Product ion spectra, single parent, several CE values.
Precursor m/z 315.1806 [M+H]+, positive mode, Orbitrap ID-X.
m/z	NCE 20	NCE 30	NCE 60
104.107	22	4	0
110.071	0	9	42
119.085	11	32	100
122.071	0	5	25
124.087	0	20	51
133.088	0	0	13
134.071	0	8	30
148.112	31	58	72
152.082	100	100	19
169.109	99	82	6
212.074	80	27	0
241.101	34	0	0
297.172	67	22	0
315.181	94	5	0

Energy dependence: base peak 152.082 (C7H10N3O+) at low CE -> 119.085 (C9H11+) at high CE.
Propose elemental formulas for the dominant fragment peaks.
297.172 C17H21N4O+; 169.109 C7H13N4O+; 152.082 C7H10N3O+; 148.112 C10H14N+; 134.071 C7H8N3+; 133.088 C9H11N+; 124.087 C6H10N3+; 122.071 C6H8N3+
Formula:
C17H22N4O2
Candidate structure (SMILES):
Cc1nc(C2COCC2NC(=O)Cc2ccc(C)c(C)c2)n[nH]1
